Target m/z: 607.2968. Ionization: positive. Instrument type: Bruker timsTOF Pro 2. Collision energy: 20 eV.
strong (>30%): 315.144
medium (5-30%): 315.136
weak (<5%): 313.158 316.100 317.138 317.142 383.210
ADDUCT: [2M+Na]+
NEUTRAL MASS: 292.1535
FORMULA: C14H20N4O3
